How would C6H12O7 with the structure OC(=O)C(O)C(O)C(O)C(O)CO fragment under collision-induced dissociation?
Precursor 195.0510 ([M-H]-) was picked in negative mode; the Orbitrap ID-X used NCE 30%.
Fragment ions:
> 30 % at m/z 75.0087 [C2H3O3-].
5–30 % at m/z 57.0344 [C3H5O-],59.0137 [C2H3O2-],71.0137 [C3H3O2-],85.0295 [C4H5O2-],87.0087 [C3H3O3-],99.0088 [C4H3O3-],129.0195 [C5H5O4-],195.0514 [C6H11O7-].
